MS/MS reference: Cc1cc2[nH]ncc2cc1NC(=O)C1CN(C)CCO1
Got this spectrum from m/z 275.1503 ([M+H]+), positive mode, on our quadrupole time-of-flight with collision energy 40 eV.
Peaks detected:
70.0657 <31> <C4H8N+>, 72.0814 <16> <C4H10N+>, 85.0529 <2>, 100.0762 <100> <C5H10NO+>, 146.0719 <8> <C8H8N3+>, 148.0874 <7> <C8H10N3+>
CCS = 176.0
